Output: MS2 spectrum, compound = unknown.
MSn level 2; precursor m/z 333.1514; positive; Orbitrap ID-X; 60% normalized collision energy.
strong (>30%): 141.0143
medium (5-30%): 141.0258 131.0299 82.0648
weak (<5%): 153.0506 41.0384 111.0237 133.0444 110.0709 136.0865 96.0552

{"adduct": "[M+H]+", "formula": "C17H18F2N4O", "rdbe": "10", "groups": "amide; benzene ring; piperidine; aryl fluoride", "smiles": "O=C(c1cc(F)cc(F)c1)N1CCC(c2nncn2C2CC2)CC1"}
